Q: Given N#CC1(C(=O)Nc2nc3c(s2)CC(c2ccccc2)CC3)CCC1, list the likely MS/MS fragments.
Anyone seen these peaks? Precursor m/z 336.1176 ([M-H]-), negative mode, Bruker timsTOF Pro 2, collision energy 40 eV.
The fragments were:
tall (> 30 %): 80.0497 [C5H6N-],150.9968 [C6H3N2OS-],204.0240 [C9H6N3OS-],227.0645 [C13H11N2S-],238.0698,308.0867 [C17H14N3OS-]
medium (5–30 %): 228.0490 [C13H10NOS-],336.1177 [C19H18N3OS-]
